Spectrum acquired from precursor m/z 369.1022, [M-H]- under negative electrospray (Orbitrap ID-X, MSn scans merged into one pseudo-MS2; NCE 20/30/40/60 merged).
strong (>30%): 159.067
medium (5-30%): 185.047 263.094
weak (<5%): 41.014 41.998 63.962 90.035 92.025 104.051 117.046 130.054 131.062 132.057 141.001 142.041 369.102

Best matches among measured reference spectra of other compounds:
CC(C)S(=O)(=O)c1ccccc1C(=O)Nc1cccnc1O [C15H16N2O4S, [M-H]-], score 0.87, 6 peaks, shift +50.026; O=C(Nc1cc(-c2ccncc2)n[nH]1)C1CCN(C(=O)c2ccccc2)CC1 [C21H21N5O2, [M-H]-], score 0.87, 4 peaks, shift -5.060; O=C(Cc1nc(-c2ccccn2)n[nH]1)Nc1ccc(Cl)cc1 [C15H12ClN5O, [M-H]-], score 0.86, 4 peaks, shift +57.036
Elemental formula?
C18H18N4O3S
Which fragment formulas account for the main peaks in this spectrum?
263.094 C15H11N4O-, 185.047 C9H5N4O-, 159.067 C8H7N4-
Which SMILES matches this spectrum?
CC(C)S(=O)(=O)c1ccccc1C(=O)Nc1cccc(-c2ncn[nH]2)c1
